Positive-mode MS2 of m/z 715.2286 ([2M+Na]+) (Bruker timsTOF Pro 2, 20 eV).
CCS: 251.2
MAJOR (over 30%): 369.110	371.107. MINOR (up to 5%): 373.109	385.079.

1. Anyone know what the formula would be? C17H19ClN4O2
